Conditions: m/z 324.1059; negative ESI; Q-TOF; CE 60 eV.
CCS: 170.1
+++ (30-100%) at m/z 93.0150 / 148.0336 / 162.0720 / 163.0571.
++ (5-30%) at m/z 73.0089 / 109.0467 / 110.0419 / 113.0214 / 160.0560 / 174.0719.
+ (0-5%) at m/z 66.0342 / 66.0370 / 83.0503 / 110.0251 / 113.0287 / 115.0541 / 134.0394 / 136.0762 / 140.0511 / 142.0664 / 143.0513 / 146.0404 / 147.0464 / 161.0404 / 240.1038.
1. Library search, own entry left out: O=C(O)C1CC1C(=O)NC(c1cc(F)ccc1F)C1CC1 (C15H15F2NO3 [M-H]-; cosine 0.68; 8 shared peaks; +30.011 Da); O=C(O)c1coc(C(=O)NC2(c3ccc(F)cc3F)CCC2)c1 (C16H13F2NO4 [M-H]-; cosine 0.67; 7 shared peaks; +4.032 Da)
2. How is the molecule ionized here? [M-H]-
3. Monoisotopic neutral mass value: 325.1126
4. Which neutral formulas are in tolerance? C11H23N3O4S2 (+0.5 ppm), C16H17F2NO4 (+1.9 ppm), C13H22Cl2FN3O (+2.4 ppm), C6H19Cl2F2N9 (+7.1 ppm); 50 CHNOPSFCl formulas within 10 ppm
5. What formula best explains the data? C16H17F2NO4
6. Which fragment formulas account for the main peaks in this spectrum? 162.0720 C10H9FN-; 160.0560 C10H7FN-; 93.0150 C6H2F-
7. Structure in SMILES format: O=C(O)C1CC1C(=O)NC1(c2ccc(F)cc2F)CCOCC1
